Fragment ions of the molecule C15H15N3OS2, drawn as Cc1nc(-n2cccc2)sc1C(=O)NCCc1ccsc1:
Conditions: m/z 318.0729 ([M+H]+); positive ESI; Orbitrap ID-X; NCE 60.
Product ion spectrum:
73.0104:57 93.0445:63 110.0057:51[C5H4NS+] 111.0260:57[C6H7S+] 122.0056:80 163.0322:100[C8H7N2S+] 165.0479:47[C8H9N2S+] 191.0271:53[C9H7N2OS+]
